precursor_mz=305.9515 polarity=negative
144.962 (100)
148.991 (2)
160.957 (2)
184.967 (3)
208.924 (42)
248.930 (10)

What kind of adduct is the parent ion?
[M-H]-
State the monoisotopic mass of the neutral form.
306.9585
Which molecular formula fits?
C9H7Cl2N3O3S
What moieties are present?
sulfonamide, benzene ring, aryl chloride
Which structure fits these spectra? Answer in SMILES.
c1(S(=O)(=O)Nc2nonc2C)cc(Cl)cc(Cl)c1
Instrument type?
Bruker timsTOF Pro 2
Collision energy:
40 eV
Collision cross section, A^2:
169.2
